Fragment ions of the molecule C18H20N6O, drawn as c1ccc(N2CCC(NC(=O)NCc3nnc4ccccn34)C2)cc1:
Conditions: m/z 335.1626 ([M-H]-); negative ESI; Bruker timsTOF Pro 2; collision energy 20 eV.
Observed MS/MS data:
118.041	39	C6H4N3-
147.067	13	C7H7N4-
173.047	56	C8H5N4O-
216.114	18	C12H14N3O-
217.143	4
287.163	4
335.162	100	C18H19N6O-
Collision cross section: 184.6
